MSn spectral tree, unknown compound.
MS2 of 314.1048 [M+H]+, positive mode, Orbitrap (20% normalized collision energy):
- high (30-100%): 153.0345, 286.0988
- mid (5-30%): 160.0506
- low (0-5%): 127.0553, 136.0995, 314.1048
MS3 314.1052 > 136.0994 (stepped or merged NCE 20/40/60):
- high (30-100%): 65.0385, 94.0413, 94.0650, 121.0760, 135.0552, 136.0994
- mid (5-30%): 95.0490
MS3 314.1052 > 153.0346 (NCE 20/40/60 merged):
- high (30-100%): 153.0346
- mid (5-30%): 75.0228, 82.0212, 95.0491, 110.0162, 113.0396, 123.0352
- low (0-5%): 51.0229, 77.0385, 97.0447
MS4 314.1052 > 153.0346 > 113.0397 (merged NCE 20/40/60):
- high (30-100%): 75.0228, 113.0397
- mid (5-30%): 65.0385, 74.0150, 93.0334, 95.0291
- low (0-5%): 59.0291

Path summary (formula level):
C15H13FN5O2+ -(C7H7N5)-> C8H6FO2+ -(C2O)-> C6H6FO+
Question: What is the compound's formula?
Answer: C15H12FN5O2
Question: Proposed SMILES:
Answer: COc1ccc(C(=O)Nc2cccc(-c3nn[nH]n3)c2)c(F)c1
